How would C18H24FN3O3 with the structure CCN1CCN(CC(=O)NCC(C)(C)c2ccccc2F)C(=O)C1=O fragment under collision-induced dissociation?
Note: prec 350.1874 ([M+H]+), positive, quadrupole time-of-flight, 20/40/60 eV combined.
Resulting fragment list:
strong (>30%): 127.087 183.077
medium (5-30%): 99.092 109.045 155.082 168.119 350.188
weak (<5%): 82.065 99.055
CCS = 185.0
